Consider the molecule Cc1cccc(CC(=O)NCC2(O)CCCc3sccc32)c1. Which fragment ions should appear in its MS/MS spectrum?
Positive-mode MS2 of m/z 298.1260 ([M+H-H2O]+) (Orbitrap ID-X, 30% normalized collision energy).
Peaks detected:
105.0697 (0.32) [C8H9+] 149.0418 (0.82) [C9H9S+]
150.0912 (0.03) [C9H12NO+] 166.0685 (1.00) [C9H12NS+]
298.1263 (0.07) [C18H20NOS+]
